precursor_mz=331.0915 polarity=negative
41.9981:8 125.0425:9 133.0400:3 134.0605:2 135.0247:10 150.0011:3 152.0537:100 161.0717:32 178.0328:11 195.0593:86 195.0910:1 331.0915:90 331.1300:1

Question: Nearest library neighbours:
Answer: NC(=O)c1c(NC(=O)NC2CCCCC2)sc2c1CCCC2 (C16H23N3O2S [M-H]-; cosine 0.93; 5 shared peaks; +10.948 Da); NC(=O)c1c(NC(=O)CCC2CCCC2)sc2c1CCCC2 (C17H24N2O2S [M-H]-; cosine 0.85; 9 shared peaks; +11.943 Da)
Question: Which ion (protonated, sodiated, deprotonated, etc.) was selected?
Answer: [M-H]-
Question: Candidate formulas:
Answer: C9H21N2O9P (+0.9 ppm), C12H17F5N2OS (+1.8 ppm), C17H17FN2O2S (-2.1 ppm), C12H26ClO4PS (+3.0 ppm), C9H19ClF2N6OS (-3.0 ppm); 40 CHNOPSFCl formulas within 5 ppm
Question: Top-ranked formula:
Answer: C17H17FN2O2S
Question: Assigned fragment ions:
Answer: 195.0593 C9H11N2OS-, 178.0328 C9H8NOS-, 152.0537 C8H10NS-, 135.0247 C8H4FO-, 41.9981 CNO-
Question: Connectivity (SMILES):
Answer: NC(=O)c1c(NC(=O)Cc2ccc(F)cc2)sc2c1CCCC2
Question: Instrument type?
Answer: Orbitrap ID-X
Question: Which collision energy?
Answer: stepped or merged NCE 20/30/60
